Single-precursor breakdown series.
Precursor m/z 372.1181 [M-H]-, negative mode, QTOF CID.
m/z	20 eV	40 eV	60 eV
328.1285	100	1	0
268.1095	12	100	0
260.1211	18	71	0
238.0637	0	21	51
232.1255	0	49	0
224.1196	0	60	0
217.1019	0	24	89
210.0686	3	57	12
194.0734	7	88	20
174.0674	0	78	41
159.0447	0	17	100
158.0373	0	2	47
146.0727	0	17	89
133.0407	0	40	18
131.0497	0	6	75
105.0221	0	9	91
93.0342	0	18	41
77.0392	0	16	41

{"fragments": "328.1285 C15H17F3N3O2-, 268.1095 C15H14N3O2-, 224.1196 C14H14N3-, 194.0734 C9H9FN3O-, 146.0727 C8H8N3-, 93.0342 C6H5O-, 77.0392 C6H5-", "formula": "C16H18F3N3O4", "smiles": "CCc1oc(C(=O)NC(c2c(C)nn(C)c2C)C(F)(F)F)cc1C(=O)O", "name": "2-ethyl-5-{[2,2,2-trifluoro-1-(1,3,5-trimethyl-1H-pyrazol-4-yl)ethyl]carbamoyl}furan-3-carboxylic acid"}
